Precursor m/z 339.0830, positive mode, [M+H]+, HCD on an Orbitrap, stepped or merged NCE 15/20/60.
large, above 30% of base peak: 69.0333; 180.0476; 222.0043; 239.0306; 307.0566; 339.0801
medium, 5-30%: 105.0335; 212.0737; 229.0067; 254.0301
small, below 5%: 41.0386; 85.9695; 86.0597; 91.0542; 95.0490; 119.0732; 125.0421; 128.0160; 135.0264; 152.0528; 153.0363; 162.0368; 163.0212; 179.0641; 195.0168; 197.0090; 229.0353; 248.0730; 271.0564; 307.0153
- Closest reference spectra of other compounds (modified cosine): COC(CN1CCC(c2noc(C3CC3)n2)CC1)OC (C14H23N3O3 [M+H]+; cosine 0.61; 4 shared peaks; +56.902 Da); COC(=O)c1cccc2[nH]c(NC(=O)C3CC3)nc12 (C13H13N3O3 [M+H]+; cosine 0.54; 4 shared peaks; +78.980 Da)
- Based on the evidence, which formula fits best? C15H18N2O3S2
- Molecular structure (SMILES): COC(=O)c1c(NC(=S)NC(=O)C2CC2)sc2c1CCCC2
- Name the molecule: methyl 2-{[(cyclopropylcarbonyl)carbamothioyl]amino}-4,5,6,7-tetrahydro-1-benzothiophene-3-carboxylate
